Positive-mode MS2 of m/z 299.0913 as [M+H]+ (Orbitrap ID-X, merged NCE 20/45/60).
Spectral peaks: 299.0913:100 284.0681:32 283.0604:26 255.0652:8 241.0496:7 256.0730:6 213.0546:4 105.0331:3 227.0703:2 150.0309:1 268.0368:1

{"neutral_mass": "298.0841", "precursor_ion": "C17H15O5+", "fragments": "284.0681 C16H12O5+, 283.0604 C16H11O5+, 256.0730 C15H12O4+, 255.0652 C15H11O4+, 241.0496 C14H9O4+", "neutral_losses": "CH3 (a methyl radical) to 284.0681", "formula": "C17H14O5", "rdbe": "11", "class": "Flavonoids", "np_class": "Shikimates and Phenylpropanoids > Flavonoids > Flavonols", "groups": "phenol, methoxy, benzene ring", "name": "5-Hydroxy-3,7-dimethoxyflavone", "smiles": "COc1cc(O)c2c(=O)c(OC)c(-c3ccccc3)oc2c1", "main_family": "Zingiberaceae"}
